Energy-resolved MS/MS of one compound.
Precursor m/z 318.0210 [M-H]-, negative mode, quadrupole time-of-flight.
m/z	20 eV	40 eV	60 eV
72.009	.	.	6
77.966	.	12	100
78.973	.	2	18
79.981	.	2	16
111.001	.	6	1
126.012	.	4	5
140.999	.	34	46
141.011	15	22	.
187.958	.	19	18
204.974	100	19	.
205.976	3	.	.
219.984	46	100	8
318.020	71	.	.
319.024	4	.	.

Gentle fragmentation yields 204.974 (C7H6ClO3S-) as the main ion, while stronger fragmentation makes 77.966 (NO2S-) the main ion.
1. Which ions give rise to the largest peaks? 219.984 C7H7ClNO3S-, 204.974 C7H6ClO3S-, 187.958 C6H3ClNO2S-, 141.011 C7H6ClO-, 79.981 H2NO2S-, 78.973 HNO2S-, 77.966 NO2S-
2. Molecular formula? C12H14ClNO5S
3. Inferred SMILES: C=CCC(NS(=O)(=O)c1ccc(Cl)cc1OC)C(=O)O
4. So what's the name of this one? 2-(4-chloro-2-methoxybenzenesulfonamido)pent-4-enoic acid
